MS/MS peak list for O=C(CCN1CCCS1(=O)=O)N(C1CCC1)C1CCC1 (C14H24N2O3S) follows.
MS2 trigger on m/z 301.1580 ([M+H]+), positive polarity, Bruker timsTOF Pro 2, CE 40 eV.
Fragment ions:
- TALL: 134.028 [C4H8NO2S+]
- MEDIUM: 126.092 [C7H12NO+] 126.128 [C8H16N+]
- SHORT: 180.139 [C11H18NO+]
